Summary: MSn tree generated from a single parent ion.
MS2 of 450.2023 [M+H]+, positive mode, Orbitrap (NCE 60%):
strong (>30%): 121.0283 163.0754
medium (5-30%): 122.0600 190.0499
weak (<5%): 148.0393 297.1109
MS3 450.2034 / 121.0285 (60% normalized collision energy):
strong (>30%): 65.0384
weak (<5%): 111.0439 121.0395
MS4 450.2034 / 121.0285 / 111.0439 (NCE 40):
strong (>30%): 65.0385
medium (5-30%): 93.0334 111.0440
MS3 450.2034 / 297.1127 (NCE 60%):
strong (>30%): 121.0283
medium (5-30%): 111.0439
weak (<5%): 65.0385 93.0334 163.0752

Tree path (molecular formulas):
C25H28N3O5+, minus C18H23N3O3 gives C7H5O2+
C25H28N3O5+, minus C7H11N3O gives C18H17O4+
{"formula": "C25H27N3O5", "smiles": "CCCOc1ccc(C(O)=C2C(=O)C(=O)N(CCCn3ccnc3)C2c2ccc(C)o2)cc1"}
